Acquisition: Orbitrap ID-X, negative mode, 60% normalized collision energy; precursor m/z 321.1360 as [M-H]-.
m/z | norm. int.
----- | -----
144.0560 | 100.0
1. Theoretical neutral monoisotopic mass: 322.1430
2. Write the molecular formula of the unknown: C18H18N4O2
3. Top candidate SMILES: COc1ccc(C(=O)NCCn2ccnc2-c2cccnc2)cc1
